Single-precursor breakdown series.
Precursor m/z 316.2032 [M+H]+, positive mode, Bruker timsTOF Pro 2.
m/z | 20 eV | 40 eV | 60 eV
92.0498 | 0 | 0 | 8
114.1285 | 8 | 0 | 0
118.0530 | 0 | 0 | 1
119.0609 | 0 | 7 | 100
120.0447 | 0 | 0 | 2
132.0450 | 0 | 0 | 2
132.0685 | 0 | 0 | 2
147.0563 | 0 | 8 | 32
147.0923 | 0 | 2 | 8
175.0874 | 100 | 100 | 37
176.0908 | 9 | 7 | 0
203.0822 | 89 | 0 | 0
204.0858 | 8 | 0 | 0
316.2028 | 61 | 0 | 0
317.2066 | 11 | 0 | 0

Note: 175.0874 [C10H11N2O+] is the top peak at low CE, replaced by 119.0609 [C7H7N2+] once the energy is high.
State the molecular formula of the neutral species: C18H25N3O2
Output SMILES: CCn1c(=O)n(CC(=O)N2CCCC2C(C)C)c2ccccc21
